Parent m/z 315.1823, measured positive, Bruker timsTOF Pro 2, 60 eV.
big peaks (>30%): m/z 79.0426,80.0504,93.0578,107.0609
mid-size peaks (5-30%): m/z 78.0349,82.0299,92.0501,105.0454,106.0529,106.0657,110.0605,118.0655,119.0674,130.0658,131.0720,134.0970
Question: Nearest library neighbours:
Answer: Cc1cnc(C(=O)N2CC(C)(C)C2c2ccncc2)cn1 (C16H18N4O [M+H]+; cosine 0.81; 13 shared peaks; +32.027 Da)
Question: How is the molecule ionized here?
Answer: [M+H]+
Question: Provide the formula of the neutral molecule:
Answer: C17H22N4O2
Question: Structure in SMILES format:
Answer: N(CCc1cc(C)no1)C(=O)N1CC(C)(C)C1c1ccncc1
